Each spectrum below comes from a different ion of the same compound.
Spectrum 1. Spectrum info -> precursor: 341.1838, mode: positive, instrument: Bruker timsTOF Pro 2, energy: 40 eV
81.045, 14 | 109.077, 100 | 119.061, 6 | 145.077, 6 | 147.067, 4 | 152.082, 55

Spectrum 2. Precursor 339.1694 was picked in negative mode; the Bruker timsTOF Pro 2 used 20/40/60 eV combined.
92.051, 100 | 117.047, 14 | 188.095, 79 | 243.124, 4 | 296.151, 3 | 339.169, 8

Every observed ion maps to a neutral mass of 340.1765 from 341.1838 as [M+H]+, 340.1767 from 339.1694 as [M-H]-.
Determine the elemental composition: C16H20N8O. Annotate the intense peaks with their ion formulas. from the [M-H]- precursor, 188.095 C9H10N5-; 92.051 C6H6N-. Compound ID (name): 1-[1-(1-phenyl-1H-1,2,3,4-tetrazol-5-yl)ethyl]-3-[3-(1H-pyrazol-1-yl)propyl]urea. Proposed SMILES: CC(NC(=O)NCCCn1cccn1)c1nnnn1-c1ccccc1.
